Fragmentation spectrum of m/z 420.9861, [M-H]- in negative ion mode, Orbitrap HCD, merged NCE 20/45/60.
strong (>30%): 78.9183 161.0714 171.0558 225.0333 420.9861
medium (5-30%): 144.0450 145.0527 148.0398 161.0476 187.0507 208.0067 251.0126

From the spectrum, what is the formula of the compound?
C17H15BrN2O4S
Structure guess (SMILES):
O=S(=O)(NC(=O)Cc1ccc(Br)cc1)c1ccc2c(c1)CCC(=O)N2
